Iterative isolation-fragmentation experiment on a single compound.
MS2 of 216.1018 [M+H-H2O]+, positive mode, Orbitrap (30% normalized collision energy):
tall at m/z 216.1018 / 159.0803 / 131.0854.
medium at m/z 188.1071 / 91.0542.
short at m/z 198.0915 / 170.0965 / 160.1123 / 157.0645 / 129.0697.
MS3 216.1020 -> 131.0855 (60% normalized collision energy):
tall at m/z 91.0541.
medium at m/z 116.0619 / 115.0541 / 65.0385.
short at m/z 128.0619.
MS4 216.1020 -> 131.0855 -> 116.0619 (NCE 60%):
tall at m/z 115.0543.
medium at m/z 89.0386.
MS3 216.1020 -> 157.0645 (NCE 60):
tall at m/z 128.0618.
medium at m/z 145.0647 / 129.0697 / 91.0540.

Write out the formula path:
C13H14NO2+ -(C3H3NO2)-> C10H11+ -(CH3)-> C9H8+
C13H14NO2+ -(C2H5NO)-> C11H9O+
FORMULA	C13H15NO3
SMILES	OC(=O)C1(Cc2ccccc2)CCN(C)C1=O
NAME	3-benzyl-1-methyl-2-oxopyrrolidine-3-carboxylic acid
